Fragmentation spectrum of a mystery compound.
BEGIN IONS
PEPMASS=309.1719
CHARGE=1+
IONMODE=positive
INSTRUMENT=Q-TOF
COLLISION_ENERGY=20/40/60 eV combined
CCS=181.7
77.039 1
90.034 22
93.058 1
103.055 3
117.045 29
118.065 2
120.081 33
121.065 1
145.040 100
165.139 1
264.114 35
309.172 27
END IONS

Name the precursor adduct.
[M+H]+
Anyone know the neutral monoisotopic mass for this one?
308.1637
Write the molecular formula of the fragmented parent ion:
C18H21N4O+
Give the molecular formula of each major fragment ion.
264.114 C16H14N3O+, 145.040 C8H5N2O+, 120.081 C8H10N+
Q: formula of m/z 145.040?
C8H5N2O+
Neutral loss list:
C2H7N (dimethylamine or ethylamine) to 264.114
Which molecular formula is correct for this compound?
C18H20N4O
Rings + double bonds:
11
What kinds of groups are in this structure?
amide; tertiary amine; benzene ring; pyrazole
Output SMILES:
CN(C)CCc1ccc(NC(=O)c2cccc3cn[nH]c23)cc1
